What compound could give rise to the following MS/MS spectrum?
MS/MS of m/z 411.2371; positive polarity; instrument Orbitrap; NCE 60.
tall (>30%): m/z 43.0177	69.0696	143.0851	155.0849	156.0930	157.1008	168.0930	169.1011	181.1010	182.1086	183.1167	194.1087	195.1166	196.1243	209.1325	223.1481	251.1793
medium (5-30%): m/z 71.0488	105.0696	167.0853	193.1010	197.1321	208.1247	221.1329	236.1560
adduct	[M+H]+
formula	C22H34O7
np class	Terpenoids > Diterpenoids
smiles	OC1(C)CC23CC(OC(C)=O)C4(O)C(C5OC5C4(C)C)C(C)(O)C2CCC1C3O
name	Rhodojaponin II
main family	Ericaceae
